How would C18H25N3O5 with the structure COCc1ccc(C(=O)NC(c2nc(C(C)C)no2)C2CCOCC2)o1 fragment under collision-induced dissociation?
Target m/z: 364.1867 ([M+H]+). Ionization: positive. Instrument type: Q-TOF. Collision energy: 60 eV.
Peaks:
s [above 30% of base peak]: 111.0445; 139.0393 | m [5-30%]: 83.0496; 97.0652; 109.0284; 81.0342 | w [below 5%]: 68.0257; 95.0128; 79.0183; 108.0206; 124.0396; 80.0256; 79.0546
CCS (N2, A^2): 190.5
